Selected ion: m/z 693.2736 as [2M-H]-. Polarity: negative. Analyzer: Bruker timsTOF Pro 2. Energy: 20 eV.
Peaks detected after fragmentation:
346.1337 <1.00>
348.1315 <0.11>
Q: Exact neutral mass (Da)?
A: 347.1401
Q: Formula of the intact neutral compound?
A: C18H22ClN3O2
Q: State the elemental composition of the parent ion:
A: C36H43Cl2N6O4-
